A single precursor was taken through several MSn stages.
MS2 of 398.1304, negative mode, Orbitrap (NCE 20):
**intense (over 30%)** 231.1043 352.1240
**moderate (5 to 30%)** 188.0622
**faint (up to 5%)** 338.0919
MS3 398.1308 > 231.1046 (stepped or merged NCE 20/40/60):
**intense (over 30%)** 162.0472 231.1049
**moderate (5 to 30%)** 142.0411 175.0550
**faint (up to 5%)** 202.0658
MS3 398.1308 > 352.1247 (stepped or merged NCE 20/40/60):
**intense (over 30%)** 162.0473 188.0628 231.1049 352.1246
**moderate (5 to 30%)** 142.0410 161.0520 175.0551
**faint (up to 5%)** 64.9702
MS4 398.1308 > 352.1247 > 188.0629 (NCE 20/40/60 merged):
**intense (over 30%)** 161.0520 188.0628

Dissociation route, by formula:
C16H21FN5O4S- -(C4H9NO4S)-> C12H12FN4-
C16H21FN5O4S- -(CH2O2)-> C15H19FN5O2S- -(C5H12N2O2S)-> C10H7FN3-
Q: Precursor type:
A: [M+HCOO]-
Q: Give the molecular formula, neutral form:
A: C15H20FN5O2S
Q: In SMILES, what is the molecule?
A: CC(C)NS(=O)(=O)N1CCN(c2ncnc3c(F)cccc23)CC1
